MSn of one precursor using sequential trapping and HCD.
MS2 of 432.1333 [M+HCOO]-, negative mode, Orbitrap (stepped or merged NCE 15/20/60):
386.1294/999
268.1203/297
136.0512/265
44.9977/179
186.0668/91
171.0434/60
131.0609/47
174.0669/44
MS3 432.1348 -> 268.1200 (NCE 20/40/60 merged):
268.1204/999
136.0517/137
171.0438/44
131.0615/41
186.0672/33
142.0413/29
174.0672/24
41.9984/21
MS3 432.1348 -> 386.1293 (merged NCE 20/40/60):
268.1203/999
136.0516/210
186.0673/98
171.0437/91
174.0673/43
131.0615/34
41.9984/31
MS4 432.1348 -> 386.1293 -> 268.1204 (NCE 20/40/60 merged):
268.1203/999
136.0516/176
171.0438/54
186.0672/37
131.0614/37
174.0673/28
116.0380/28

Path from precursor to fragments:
C19H22N5O5S- -(C5H8O4S)-> C14H14N5O-
C19H22N5O5S- -(CH2O2)-> C18H20N5O3S- -(C4H6O2S)-> C14H14N5O-
Q: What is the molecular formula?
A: C18H21N5O3S
Q: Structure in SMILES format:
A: Cc1nn(C2CCS(=O)(=O)C2)c(C)c1NC(=O)c1ccc2c(c1)ncn2C
